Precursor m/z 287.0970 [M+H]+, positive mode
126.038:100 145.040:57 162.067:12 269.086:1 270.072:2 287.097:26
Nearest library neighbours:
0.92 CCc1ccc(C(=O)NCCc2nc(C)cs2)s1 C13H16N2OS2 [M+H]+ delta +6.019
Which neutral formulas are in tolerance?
C15H20Cl2O (+2.1 ppm), C14H14N4OS (+3.1 ppm), C10H22O5S2 (-4.0 ppm); 39 CHNOPSFCl formulas within 10 ppm
Deduce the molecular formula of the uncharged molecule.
C14H14N4OS
Predicted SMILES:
Cc1csc(C(C)NC(=O)c2cccc3cn[nH]c23)n1
Instrument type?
Bruker timsTOF Pro 2
Energy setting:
20 eV
